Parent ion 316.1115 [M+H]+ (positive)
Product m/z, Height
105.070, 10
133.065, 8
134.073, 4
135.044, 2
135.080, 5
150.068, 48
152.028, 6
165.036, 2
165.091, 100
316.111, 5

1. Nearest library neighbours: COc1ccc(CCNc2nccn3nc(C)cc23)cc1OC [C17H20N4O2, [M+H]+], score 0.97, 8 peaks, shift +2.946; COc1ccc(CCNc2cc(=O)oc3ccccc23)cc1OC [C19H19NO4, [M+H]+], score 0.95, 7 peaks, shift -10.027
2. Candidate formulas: C10H16F3N3O5 (+0.1 ppm), C16H17N3O2S (+0.2 ppm), C24H13N (-1.8 ppm), C13H21ClF3NS (+2.2 ppm); 23 CHNOPSFCl formulas within 5 ppm
3. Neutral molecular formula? C16H17N3O2S
4. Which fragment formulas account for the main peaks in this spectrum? 165.091 C10H13O2+; 152.028 C6H6N3S+; 150.068 C9H10O2+; 135.080 C9H11O+; 134.073 C9H10O+; 133.065 C9H9O+; 105.070 C8H9+
5. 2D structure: COc1ccc(CCNc2ncnc3sccc23)cc1OC
6. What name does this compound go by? N-[2-(3,4-dimethoxyphenyl)ethyl]thieno[2,3-d]pyrimidin-4-amine
7. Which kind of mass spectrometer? Orbitrap ID-X
8. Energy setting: NCE 45
